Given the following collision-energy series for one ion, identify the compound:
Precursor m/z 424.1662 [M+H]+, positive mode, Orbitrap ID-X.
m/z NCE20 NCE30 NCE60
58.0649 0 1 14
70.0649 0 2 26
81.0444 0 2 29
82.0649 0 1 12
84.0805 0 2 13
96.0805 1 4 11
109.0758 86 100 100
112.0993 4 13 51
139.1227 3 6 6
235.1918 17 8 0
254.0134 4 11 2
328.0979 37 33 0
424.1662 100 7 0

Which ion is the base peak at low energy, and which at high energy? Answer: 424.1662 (C20H28Cl2N5O+) and 109.0758 (C6H9N2+), respectively.
Fragments: 328.0979 C15H20Cl2N3O+, 254.0134 C12H10Cl2NO+, 235.1918 C13H23N4+, 112.0993 C6H12N2+, 109.0758 C6H9N2+, 96.0805 C6H10N+, 84.0805 C5H10N+, 82.0649 C5H8N+
Formula: C20H27Cl2N5O
Smiles: CCn1ccnc1CN1CCCN(C(C)C(=O)Nc2cccc(Cl)c2Cl)CC1
Name: N-(2,3-dichlorophenyl)-2-{4-[(1-ethyl-1H-imidazol-2-yl)methyl]-1,4-diazepan-1-yl}propanamide
